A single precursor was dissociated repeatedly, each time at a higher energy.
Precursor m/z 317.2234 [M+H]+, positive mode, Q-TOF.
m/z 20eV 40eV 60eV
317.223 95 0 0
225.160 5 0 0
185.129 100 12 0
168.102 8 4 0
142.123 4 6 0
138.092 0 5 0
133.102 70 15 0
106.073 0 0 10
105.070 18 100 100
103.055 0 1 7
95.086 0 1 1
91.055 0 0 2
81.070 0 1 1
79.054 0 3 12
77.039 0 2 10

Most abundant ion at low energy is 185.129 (C9H17N2O2+); at high energy it is 105.070 (C8H9+).
fragments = 185.129 C9H17N2O2+; 133.102 C10H13+; 105.070 C8H9+; 79.054 C6H7+
formula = C19H28N2O2
smiles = CCC(NC(=O)N1CCC2(CCOCC2)C1)c1ccc(C)cc1
